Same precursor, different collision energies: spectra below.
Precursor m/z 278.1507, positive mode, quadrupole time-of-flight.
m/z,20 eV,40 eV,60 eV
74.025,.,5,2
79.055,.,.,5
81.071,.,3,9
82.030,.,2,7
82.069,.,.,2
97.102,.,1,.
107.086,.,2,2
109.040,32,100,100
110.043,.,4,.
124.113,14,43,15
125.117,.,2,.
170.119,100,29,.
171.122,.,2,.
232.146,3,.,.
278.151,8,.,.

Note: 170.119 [C9H16NO2+] is the top peak at low CE, replaced by 109.040 [C5H5N2O+] once the energy is high.
adduct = [M+H]+
fragments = 170.119 C9H16NO2+; 124.113 C8H14N+; 109.040 C5H5N2O+
formula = C14H19N3O3
smiles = Cc1[nH]ncc1C(=O)N1C(C(=O)O)CC2CCCCC21
